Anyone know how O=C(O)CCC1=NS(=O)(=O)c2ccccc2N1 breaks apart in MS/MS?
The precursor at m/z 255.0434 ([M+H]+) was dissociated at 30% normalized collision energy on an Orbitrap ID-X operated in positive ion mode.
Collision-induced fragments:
92.0491 (25), 131.0597 (30), 132.9604 (89), 150.9709 (59), 166.9660 (28), 173.0715 (41), 174.0221 (35), 189.0653 (24), 194.9607 (41), 209.0380 (106), 237.0329 (999)
